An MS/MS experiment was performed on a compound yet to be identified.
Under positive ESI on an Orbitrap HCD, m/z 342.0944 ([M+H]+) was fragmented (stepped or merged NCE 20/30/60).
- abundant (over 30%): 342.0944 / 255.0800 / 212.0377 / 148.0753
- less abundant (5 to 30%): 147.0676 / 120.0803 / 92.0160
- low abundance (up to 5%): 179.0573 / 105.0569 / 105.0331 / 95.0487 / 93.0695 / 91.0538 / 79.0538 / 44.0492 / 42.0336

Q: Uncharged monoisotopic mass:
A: 341.0868
Q: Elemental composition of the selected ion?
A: C14H20N3O3S2+
Q: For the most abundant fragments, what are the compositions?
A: 255.0800 C11H15N2O3S+, 212.0377 C9H10NO3S+, 148.0753 C9H10NO+, 120.0803 C8H10N+, 92.0160 C2H6NOS+
Q: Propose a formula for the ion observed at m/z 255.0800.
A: C11H15N2O3S+
Q: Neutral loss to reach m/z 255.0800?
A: C3H5NS
Q: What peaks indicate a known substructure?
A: 105.0331 = benzoyl
Q: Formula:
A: C14H19N3O3S2
Q: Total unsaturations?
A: 7
Q: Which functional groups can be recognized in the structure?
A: amide, sulfonamide, thioether, benzene ring
Q: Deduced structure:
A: c1(C(=O)N2CCN=C2SCC)ccc(S(=O)(=O)N(C)C)cc1
